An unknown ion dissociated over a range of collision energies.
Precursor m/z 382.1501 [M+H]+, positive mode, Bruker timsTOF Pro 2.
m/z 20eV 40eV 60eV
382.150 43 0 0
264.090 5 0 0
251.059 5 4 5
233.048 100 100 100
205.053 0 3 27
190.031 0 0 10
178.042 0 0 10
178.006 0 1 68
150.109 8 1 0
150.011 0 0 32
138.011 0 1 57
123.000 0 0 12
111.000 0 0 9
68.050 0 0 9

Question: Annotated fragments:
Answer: 233.048 C12H10ClN2O+; 205.053 C11H10ClN2+
Question: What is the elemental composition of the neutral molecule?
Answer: C19H22ClF2N3O
Question: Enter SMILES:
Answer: O=C(c1nc(-c2ccc(Cl)cc2)[nH]c1CC)N(C)C1CCC(F)(F)CC1
Question: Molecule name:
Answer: 2-(4-chlorophenyl)-N-(4,4-difluorocyclohexyl)-5-ethyl-N-methyl-1H-imidazole-4-carboxamide
